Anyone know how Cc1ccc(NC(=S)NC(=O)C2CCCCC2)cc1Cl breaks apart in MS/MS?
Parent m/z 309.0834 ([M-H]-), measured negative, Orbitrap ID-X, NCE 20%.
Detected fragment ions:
Mass          norm. int.    Annotation
57.975        0.09          CNS-
126.092       1.00          C7H12NO-
165.022       0.10
250.100       0.13
309.082       0.10          C15H18ClN2OS-
